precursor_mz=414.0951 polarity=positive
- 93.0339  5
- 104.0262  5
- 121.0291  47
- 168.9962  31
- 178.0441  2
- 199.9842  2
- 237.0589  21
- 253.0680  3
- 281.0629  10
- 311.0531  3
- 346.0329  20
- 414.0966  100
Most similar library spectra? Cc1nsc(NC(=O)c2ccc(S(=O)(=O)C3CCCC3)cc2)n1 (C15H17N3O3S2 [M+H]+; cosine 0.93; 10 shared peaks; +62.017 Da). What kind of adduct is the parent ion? [M+H]+. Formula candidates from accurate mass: C20H19N3O3S2 (+2.5 ppm), C17H18ClF2N5OS (-2.5 ppm), C22H18Cl2FN3 (+4.0 ppm); 222 CHNOPSFCl formulas within 10 ppm. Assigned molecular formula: C20H19N3O3S2. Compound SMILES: O=C(Nc1nc(-c2ccccc2)ns1)c1ccc(S(=O)(=O)C2CCCC2)cc1. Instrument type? Bruker timsTOF Pro 2. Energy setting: 20/40/60 eV combined. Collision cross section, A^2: 207.7.
